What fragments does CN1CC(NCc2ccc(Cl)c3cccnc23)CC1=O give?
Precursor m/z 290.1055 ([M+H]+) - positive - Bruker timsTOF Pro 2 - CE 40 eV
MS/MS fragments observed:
strong (>30%): 176.0265 [C10H7ClN+]
medium (5-30%): 141.0576 [C10H7N+] 98.0601 [C5H8NO+]
CCS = 161.5
